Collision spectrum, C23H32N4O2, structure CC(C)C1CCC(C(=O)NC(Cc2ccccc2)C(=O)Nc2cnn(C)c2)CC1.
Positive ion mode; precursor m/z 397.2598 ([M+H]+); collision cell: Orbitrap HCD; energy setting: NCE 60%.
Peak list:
[163.075,10]
[161.096,18]
[147.080,27]
[135.080,28]
[133.065,40]
[121.065,27]
[120.081,100]
[98.071,25]
[83.085,17]
[69.070,58]
[57.070,9]
